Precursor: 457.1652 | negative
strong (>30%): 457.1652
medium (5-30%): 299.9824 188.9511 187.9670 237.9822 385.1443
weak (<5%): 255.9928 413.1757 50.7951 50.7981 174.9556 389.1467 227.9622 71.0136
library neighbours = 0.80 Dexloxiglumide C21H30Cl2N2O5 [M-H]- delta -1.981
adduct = [M-H]-
formula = C22H32Cl2N2O4
fragments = 385.1443 C19H27Cl2N2O2-, 299.9824 C12H8Cl2NO4-, 255.9928 C11H8Cl2NO2-, 237.9822 C11H6Cl2NO-, 187.9670 C7H4Cl2NO-
class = Carboxylic acids and derivatives / Amino acids, peptides, and analogues
smiles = CCCCCN(CCCCC)C(=O)C(CCC(=O)O)NC(=O)c1ccc(Cl)c(Cl)c1
name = Lorglumide
instrument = Orbitrap ID-X
collision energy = 20% (normalized)
